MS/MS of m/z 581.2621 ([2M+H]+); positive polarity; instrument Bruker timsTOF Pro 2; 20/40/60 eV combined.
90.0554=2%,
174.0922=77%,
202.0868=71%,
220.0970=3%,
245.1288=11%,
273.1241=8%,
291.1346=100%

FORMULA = C15H18N2O4
FRAGMENTS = 291.1346 C15H19N2O4+; 273.1241 C15H17N2O3+; 245.1288 C14H17N2O2+; 202.0868 C12H12NO2+; 174.0922 C11H12NO+
SMILES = O=C1CCCN1c1ccc(CC(=O)NC(C)C(=O)O)cc1
